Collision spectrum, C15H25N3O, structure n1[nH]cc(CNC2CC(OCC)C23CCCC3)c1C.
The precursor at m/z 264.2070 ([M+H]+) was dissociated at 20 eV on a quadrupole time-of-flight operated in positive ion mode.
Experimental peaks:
+++, 30-100%: 95.061	170.155. ++, 5-30%: 107.086	124.113	153.128. +, 0-5%: 79.055	264.207.
